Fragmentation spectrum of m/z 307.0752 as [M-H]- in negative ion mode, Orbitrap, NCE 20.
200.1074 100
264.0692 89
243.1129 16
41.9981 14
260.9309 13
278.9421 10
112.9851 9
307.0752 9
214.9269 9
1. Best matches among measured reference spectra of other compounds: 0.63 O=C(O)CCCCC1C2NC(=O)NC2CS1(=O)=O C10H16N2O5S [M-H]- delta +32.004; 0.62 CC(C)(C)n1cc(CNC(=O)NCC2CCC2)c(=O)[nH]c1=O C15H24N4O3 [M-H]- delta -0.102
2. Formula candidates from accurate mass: C14H16N2O4S (-2.0 ppm), C15H17FN2S2 (+2.5 ppm), C9H19F3N2O2S2 (-5.0 ppm); 33 CHNOPSFCl formulas within 5 ppm
3. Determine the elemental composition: C14H16N2O4S
4. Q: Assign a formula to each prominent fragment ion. 264.0692 C13H14NO3S-; 243.1129 C14H15N2O2-; 200.1074 C13H14NO-; 41.9981 CNO-
5. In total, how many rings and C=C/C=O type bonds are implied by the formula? 8
6. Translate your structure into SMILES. O=S1(=O)CCCC23Oc4ccccc4C(NC(=O)N2C)C31
